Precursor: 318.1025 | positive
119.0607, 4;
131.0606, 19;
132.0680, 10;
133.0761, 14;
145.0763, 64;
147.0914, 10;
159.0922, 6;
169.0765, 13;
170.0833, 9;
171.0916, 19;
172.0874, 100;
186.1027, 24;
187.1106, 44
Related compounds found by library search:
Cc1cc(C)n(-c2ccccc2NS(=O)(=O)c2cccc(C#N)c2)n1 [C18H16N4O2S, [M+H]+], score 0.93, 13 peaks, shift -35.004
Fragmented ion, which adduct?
[M+H]+
Which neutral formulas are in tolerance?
C9H18F2N3O5P (0.0 ppm), C14H15N5O2S (+1.8 ppm), C13H19NO6S (+6.0 ppm), C9H13F2N9S (-9.6 ppm); 56 CHNOPSFCl formulas within 10 ppm
Which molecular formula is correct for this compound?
C14H15N5O2S
Proposed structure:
Cc1cc(C)n(-c2ccccc2NS(=O)(=O)c2cn[nH]c2)n1
MS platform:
Bruker timsTOF Pro 2
Which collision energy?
40 eV
Collision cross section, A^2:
167.3
